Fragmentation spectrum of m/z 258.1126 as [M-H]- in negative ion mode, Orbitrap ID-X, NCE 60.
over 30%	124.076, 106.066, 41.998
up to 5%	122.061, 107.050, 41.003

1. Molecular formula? C15H17NO3
2. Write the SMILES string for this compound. Cc1ccc(NC(=O)C2C3CCCC32)cc1C(=O)O
